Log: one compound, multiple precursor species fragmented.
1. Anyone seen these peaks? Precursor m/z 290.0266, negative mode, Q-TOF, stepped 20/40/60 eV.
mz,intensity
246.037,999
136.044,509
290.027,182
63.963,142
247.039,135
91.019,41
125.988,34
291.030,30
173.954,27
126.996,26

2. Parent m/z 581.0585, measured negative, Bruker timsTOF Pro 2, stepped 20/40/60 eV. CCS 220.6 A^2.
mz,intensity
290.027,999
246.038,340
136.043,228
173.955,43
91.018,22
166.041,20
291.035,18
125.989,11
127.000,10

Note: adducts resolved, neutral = 291.0339 from 290.0266 as [M-H]-, 291.0329 from 581.0585 as [2M-H]-.
FORMULA	C11H14ClNO4S
FRAGMENTS	from the [M-H]- precursor, 246.037 C10H13ClNO2S-; 136.044 C4H10NO2S-; 91.019 C6H3O-; 63.963 O2S-
SMILES	CC(C)(C)NS(=O)(=O)c1cc(C(=O)O)ccc1Cl
